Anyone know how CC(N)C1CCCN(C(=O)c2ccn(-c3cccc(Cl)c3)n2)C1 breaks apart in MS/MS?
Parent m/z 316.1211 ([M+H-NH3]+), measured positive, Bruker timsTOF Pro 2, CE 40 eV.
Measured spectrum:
MAJOR [30-100%]: [205.017 [C10H6ClN2O+]]
MODERATE [5-30%]: [142.052 [C9H6N2+]]
CCS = 175.2
